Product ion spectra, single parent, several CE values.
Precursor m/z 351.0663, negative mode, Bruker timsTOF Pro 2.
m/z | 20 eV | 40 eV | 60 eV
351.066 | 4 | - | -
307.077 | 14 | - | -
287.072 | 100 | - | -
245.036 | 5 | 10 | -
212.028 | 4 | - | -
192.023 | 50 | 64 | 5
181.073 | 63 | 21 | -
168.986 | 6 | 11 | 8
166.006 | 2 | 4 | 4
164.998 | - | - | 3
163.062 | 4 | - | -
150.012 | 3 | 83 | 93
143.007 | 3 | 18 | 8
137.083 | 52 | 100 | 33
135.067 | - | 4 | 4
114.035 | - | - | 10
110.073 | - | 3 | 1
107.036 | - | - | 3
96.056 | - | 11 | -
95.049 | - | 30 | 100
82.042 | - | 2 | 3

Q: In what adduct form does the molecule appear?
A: [M-H]-
Q: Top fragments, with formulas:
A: 307.077 C14H13ClFN4O-, 181.073 C7H9N4O2-, 168.986 C8H3ClFO-, 150.012 C8H5ClN-, 143.007 C7H5ClF-, 137.083 C6H9N4-, 96.056 C4H6N3-
Q: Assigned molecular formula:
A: C15H14ClFN4O3
Q: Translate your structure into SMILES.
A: Cc1nnc2n1CC(C(=O)O)N(C(=O)Cc1c(F)cccc1Cl)C2
